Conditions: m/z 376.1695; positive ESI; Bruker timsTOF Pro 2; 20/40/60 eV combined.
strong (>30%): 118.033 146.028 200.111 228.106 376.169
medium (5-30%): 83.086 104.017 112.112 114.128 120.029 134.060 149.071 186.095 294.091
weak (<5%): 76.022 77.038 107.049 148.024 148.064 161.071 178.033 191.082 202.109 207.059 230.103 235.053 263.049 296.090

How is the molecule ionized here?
[M+H]+
Enter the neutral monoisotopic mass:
375.1617
Deduce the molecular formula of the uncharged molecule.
C19H25N3O3S
Major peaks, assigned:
294.091 C13H16N3O3S+; 200.111 C10H18NOS+; 186.095 C9H16NOS+; 149.071 C8H9N2O+; 118.033 C4H8NOS+
Annotated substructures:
amide; methoxy; thioether; benzene ring
Identify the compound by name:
N-cyclohexyl-2-({[3-(3-methoxyphenyl)-1,2,4-oxadiazol-5-yl]methyl}sulfanyl)-N-methylacetamide
Output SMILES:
S(CC(=O)N(C)C1CCCCC1)Cc1nc(-c2cccc(OC)c2)no1
